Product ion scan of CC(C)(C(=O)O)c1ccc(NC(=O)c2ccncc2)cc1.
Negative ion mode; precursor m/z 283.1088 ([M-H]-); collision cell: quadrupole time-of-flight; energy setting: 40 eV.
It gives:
pico 78.035 intens. 56.2 C5H4N-
pico 92.049 intens. 3.1 C6H6N-
pico 158.059 intens. 2.1 C10H8NO-
pico 160.076 intens. 8.5 C10H10NO-
pico 197.074 intens. 21.1 C12H9N2O-
pico 223.089 intens. 34.4 C14H11N2O-
pico 237.103 intens. 100.0 C15H13N2O-
pico 239.119 intens. 4.9 C15H15N2O-
CCS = 171.7
